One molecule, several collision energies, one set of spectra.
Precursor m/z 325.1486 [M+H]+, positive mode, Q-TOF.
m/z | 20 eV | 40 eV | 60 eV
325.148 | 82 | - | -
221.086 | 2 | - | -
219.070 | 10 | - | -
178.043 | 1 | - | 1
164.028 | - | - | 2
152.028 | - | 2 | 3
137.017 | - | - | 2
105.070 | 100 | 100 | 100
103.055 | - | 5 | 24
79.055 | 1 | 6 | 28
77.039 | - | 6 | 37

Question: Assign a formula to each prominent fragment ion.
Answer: 105.070 C8H9+; 103.055 C8H7+; 79.055 C6H7+; 77.039 C6H5+
Question: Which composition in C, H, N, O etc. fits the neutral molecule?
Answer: C18H20N4S
Question: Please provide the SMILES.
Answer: Cc1ccccc1CN1CCN(c2nc3cccnc3s2)CC1
Question: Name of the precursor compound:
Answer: 1-[(2-methylphenyl)methyl]-4-{[1,3]thiazolo[5,4-b]pyridin-2-yl}piperazine
